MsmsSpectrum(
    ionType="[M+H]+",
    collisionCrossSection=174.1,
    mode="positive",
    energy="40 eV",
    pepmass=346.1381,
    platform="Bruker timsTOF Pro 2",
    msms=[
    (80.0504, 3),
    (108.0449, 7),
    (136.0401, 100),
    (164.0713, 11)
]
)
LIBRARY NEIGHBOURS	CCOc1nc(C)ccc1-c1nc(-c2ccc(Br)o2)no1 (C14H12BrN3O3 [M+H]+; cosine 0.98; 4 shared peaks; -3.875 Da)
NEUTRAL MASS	345.1300
CANDIDATE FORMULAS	C15H18F3N3O3 (+2.3 ppm), C13H15N9O3 (+3.0 ppm), C15H21F2N3O2S (-4.1 ppm), C21H16FN3O (+8.9 ppm), C13H26F2NO3PS (-8.9 ppm); 66 CHNOPSFCl formulas within 10 ppm
FORMULA	C15H18F3N3O3
SMILES	CCOc1nc(C)ccc1C(=O)N1CC(C(N)=O)C(C(F)(F)F)C1
